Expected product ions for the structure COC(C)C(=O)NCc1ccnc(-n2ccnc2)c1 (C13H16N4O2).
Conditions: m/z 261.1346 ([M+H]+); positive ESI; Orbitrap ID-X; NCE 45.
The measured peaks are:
59.0491 : 13%;
98.0965 : 2%;
107.0604 : 3%;
131.0603 : 2%;
135.0553 : 2%;
146.0716 : 2%;
149.0710 : 7%;
158.0714 : 15%;
159.0793 : 100%;
173.0824 : 12%;
175.0982 : 3%;
185.0824 : 71%;
201.1137 : 88%;
231.0884 : 4%;
261.1351 : 19%
